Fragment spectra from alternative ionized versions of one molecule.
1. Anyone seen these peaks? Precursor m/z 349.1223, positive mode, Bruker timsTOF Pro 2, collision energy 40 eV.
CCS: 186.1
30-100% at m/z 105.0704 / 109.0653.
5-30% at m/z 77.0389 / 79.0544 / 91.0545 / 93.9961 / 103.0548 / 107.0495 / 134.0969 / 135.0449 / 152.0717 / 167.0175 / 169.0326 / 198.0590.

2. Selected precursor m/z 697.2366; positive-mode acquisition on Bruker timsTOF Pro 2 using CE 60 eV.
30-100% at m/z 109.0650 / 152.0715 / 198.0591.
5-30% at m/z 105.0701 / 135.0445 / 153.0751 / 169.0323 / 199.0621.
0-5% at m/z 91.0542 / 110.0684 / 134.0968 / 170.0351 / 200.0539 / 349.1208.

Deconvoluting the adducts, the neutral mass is 348.1150 from 349.1223 as [M+H]+, 348.1147 from 697.2366 as [2M+H]+.
Q: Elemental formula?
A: C17H20N2O4S
Q: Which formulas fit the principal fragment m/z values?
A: from the [M+H]+ precursor, 152.0717 C8H10NO2+; 109.0653 C7H9O+; 105.0704 C8H9+; 103.0548 C8H7+; 91.0545 C7H7+
Q: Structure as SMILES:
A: CNS(=O)(=O)c1cccc(C(C)NC(=O)c2ccc(C)c(O)c2)c1
